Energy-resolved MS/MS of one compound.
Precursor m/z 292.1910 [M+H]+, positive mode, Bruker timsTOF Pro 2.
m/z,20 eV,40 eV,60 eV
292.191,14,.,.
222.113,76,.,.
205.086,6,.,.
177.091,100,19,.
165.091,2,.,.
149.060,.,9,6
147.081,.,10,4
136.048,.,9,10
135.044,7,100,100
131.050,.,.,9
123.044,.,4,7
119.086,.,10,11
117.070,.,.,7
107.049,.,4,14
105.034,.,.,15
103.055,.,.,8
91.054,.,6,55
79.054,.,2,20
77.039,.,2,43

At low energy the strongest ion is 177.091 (C11H13O2+), but at high energy 135.044 (C8H7O2+) outgrows it.
- Write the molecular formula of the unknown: C17H25NO3
- Can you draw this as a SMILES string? CCC(C)(C)NC(=O)COc1cccc2c1OC(C)(C)C2
